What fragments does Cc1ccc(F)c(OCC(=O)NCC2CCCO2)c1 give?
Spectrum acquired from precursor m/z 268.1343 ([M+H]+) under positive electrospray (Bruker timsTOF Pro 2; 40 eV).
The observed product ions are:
+++ (30-100%): 91.055,109.046,111.061,139.056
++ (5-30%): 83.030,84.058,85.066,95.030,112.076,119.050
+ (0-5%): 96.037,121.046
Ion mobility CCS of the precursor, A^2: 161.6
